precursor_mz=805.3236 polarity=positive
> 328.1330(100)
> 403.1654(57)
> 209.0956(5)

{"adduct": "[2M+H]+", "formula": "C24H22N2O4", "groups": "carboxylic acid, amide, benzene ring", "smiles": "O=C(O)CNC(=O)c1ccc(NC(=O)c2ccccc2CCc2ccccc2)cc1", "instrument": "Bruker timsTOF Pro 2", "collision_energy": "40 eV", "ccs": "284.1"}
